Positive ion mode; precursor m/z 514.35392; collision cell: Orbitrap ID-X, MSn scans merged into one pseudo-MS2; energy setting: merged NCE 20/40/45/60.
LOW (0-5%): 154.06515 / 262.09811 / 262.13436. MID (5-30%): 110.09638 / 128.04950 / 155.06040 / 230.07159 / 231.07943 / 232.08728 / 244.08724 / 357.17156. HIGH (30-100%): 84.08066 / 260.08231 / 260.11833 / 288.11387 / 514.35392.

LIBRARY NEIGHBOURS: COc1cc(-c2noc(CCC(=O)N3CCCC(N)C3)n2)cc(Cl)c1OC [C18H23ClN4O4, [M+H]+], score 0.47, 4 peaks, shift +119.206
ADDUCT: [M+H]+
NEUTRAL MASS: 513.3468
FORMULA: C32H43N5O
FRAGMENTS: 357.17156 C22H21N4O+; 288.11387 C18H14N3O+; 260.11833 C17H14N3+; 260.08231 C16H10N3O+; 232.08728 C15H10N3+; 230.07159 C15H8N3+; 110.09638 C7H12N+; 84.08066 C5H10N+
RDBE: 14
SMILES: CC(C)CCN(CCC(C)C)C(=O)c1ccc2nc(-c3ccc(C#N)cc3)c(CCCN3CCCC3)n2c1
